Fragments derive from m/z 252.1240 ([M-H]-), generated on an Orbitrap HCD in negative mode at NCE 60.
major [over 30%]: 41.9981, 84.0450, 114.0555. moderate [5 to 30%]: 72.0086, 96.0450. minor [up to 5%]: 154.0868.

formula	C13H19NO4
smiles	O=C(NC1C2CCC(C2)C1C(=O)O)C1CCCO1
